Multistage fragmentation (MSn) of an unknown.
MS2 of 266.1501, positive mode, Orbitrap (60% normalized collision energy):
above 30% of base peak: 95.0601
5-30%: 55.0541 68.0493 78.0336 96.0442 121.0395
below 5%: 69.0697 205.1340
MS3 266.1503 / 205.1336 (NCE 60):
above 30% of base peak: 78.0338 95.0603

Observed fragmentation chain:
C13H20N3O3+, minus CH3NO2 gives C12H17N2O+
Q: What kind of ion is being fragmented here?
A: [M+H]+
Q: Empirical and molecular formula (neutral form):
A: C13H19N3O3
Q: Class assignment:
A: Pyridines and derivatives
Q: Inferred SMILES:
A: O=C(CCCCCCC(=O)Nc1cccnc1)NO
Q: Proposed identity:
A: pyroxamide
